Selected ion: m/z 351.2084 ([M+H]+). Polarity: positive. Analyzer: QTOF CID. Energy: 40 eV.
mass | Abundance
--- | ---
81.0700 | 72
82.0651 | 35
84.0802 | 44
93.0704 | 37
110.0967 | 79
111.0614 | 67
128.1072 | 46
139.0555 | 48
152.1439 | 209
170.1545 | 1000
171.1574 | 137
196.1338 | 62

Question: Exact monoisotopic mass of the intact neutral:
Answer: 350.2006
Question: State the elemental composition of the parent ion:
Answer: C19H28FN2O3+
Question: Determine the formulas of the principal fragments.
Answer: 170.1545 C10H20NO+, 152.1439 C10H18N+, 110.0967 C7H12N+
Question: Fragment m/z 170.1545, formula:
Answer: C10H20NO+
Question: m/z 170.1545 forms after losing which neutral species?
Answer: C9H8FNO2
Question: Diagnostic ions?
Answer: 84.0802 = tetrahydropyridinium (piperidine type)
Question: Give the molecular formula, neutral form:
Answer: C19H27FN2O3
Question: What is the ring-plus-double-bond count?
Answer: 7
Question: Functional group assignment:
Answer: alcohol, urea, benzene ring, piperidine, aryl fluoride
Question: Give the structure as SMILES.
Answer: O=C(NCc1ccc(CO)c(F)c1)N1CCC(C2CCCCO2)CC1
Question: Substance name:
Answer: N-{[3-fluoro-4-(hydroxymethyl)phenyl]methyl}-4-(oxan-2-yl)piperidine-1-carboxamide
